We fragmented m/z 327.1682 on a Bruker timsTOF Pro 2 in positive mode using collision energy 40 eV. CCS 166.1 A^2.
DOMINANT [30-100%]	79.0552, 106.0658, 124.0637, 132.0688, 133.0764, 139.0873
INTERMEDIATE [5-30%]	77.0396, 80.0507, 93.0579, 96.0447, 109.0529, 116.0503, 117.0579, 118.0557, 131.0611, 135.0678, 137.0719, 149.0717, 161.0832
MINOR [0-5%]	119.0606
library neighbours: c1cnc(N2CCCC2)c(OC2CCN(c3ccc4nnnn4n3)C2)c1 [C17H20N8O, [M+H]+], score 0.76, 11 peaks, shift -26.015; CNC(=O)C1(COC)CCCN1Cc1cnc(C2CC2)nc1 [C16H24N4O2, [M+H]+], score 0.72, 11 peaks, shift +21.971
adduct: [M+H]+
formula: C15H18N8O
fragments: 133.0764 C8H9N2+, 132.0688 C8H8N2+, 106.0658 C7H8N+
groups: pyridine; pyrrolidine
smiles: CN(C)c1ncccc1OC1CCN(c2ccc3nnnn3n2)C1
